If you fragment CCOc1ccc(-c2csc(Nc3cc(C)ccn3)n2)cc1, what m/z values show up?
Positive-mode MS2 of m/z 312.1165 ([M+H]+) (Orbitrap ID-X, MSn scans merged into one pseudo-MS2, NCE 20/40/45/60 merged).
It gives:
• 312.1163 — 1000 <C17H18N3OS+>,
• 284.0853 — 122 <C15H14N3OS+>,
• 283.0775 — 240 <C15H13N3OS+>,
• 255.0823 — 171,
• 194.0632 — 227,
• 166.0320 — 647,
• 151.0210 — 68,
• 139.0211 — 68,
• 133.0521 — 59,
• 122.0599 — 237,
• 95.0490 — 163 <C6H7O+>,
• 44.9793 — 56
